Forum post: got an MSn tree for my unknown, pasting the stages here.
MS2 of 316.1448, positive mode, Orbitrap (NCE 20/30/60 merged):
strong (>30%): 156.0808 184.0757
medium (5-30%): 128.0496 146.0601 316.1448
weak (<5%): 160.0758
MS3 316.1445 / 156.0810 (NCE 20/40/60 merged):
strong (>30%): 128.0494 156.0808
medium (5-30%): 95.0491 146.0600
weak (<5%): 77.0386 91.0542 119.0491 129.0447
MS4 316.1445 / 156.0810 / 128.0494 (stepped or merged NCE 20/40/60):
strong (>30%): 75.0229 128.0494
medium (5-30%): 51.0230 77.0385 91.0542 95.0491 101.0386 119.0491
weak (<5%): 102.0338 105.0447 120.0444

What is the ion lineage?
C20H18N3O+, minus C9H8N2O gives C11H10N+, minus C2H4 gives C9H6N+
Adduct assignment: [M+H]+
Predicted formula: C20H17N3O
What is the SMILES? O=C(CCc1ccc2ccccc2n1)Nc1cccc2cc[nH]c12
